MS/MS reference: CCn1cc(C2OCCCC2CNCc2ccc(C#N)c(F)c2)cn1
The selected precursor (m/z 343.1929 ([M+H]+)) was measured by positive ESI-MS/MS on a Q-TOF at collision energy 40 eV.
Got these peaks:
(134.0407,100) C8H5FN+
(181.1342,63) C10H17N2O+
(163.0671,23) C9H8FN2+
(109.0765,14) C6H9N2+
(135.0927,10)
(97.0760,6) C5H9N2+
(163.1235,6) C10H15N2+
(108.0812,4) C7H10N+
(81.0448,3) C4H5N2+
(107.0603,2) C6H7N2+
Collision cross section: 175.3
